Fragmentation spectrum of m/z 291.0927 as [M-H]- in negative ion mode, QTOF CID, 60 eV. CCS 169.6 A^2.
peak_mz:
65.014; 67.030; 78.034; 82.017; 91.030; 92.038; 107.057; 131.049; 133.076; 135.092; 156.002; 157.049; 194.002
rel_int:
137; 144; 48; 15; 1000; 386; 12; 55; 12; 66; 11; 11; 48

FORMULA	C13H16N4O2S
SMILES	O=S(=O)(Nc1cccnc1)c1cnn(C2CCCC2)c1
NAME	1-cyclopentyl-N-(pyridin-3-yl)-1H-pyrazole-4-sulfonamide
